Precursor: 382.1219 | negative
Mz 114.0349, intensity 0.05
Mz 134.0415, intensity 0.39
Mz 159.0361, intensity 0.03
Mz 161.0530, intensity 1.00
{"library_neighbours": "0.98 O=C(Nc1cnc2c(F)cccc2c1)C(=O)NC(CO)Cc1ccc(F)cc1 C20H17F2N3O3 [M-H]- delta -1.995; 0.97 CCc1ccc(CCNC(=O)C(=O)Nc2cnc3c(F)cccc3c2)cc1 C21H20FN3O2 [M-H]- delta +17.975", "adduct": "[M-H]-", "candidate_formulas": "C13H15F6N7 (-0.4 ppm), C20H18FN3O4 (+2.7 ppm), C14H27FN3O2PS2 (+6.6 ppm); 119 CHNOPSFCl formulas within 10 ppm", "formula": "C20H18FN3O4", "fragments": "161.0530 C9H6FN2-; 159.0361 C9H4FN2-; 114.0349 C8H4N-", "groups": "amide; phenol; alcohol; benzene ring; pyridine; aryl fluoride", "smiles": "O=C(Nc1cnc2c(F)cccc2c1)C(=O)NC(CO)Cc1ccc(O)cc1", "instrument": "Bruker timsTOF Pro 2", "collision_energy": "60 eV", "ccs": "192.7"}
